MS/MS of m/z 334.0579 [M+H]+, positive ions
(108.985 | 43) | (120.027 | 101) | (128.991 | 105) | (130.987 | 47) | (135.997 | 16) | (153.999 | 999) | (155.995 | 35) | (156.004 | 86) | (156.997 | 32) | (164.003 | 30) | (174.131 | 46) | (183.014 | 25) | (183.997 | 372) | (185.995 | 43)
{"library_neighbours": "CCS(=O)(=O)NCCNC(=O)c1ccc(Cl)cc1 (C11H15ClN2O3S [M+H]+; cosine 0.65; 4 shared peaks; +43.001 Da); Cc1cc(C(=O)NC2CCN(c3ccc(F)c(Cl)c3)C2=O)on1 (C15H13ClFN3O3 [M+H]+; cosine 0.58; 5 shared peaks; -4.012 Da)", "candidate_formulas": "C13H11ClF3N3O2 (+4.3 ppm), C10H18Cl2FN3O2S (+7.6 ppm), C15H10F2N3O2P (+8.3 ppm); 84 CHNOPSFCl formulas within 10 ppm", "formula": "C13H11ClF3N3O2", "fragments": "120.027 C4H4F2NO+", "smiles": "Cc1nc(C(NC(=O)C(C)(F)F)c2ccc(Cl)c(F)c2)no1", "instrument": "Bruker timsTOF Pro 2", "collision_energy": "60 eV"}
